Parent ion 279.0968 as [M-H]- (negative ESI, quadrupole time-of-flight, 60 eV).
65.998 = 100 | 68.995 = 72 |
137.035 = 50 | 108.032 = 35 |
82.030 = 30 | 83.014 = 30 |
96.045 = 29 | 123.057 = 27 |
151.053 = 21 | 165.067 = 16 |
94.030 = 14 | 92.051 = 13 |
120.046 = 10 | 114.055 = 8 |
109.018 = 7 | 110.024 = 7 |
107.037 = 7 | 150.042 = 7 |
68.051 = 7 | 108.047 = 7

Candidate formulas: C13H19ClF2O2 (-0.3 ppm), C14H17FN2OS (-1.7 ppm), C8H16F4N2O4 (-1.9 ppm), C11H15F3N2O3 (+2.1 ppm), C8H16N4O7 (+7.8 ppm); 27 CHNOPSFCl formulas within 10 ppm
Give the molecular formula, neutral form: C11H15F3N2O3
Main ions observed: 137.035 C6H5N2O2-, 108.032 C5H4N2O-, 96.045 C5H6NO-, 82.030 C4H4NO-, 68.995 CF3-
Report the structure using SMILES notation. CCc1noc(C)c1C(=O)NCC(C)(O)C(F)(F)F
Molecule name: 3-ethyl-5-methyl-N-(3,3,3-trifluoro-2-hydroxy-2-methylpropyl)-1,2-oxazole-4-carboxamide
